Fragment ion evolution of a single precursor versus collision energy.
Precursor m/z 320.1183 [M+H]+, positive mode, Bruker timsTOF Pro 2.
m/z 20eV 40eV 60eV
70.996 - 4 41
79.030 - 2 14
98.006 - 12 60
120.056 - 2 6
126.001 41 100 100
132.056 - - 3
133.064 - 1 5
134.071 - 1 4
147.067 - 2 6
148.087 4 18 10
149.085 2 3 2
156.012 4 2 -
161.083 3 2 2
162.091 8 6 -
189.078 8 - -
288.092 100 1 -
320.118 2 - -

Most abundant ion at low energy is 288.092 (C13H14N5OS+); at high energy it is 126.001 (C5H4NOS+).
1. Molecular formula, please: C14H17N5O2S
2. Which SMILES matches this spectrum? COCc1ncsc1C(=O)N1CCN(c2cnccn2)CC1
